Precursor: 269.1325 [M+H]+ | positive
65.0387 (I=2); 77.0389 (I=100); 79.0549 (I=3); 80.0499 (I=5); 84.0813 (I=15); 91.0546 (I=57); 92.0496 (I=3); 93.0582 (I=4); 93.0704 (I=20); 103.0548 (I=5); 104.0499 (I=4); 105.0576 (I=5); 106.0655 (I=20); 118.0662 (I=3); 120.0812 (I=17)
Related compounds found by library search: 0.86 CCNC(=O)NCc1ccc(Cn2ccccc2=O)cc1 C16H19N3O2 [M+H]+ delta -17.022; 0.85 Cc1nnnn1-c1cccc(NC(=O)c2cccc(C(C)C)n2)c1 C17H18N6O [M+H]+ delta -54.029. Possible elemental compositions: C21H16 (+0.1 ppm), C13H20N2O2S (+2.5 ppm), C11H25O3PS (-3.7 ppm); 18 CHNOPSFCl formulas within 10 ppm. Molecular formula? C13H20N2O2S. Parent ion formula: C13H21N2O2S+. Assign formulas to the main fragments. 120.0812 C8H10N+, 106.0655 C7H8N+, 93.0704 C7H9+, 91.0546 C7H7+, 77.0389 C6H5+. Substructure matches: aniline nitrogen; sulfonamide; benzene ring; piperidine. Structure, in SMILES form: C1CCCN(S(=O)(=O)Nc2cc(C)cc(C)c2)C1. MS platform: Bruker timsTOF Pro 2. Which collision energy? 60 eV. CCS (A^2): 159.5.
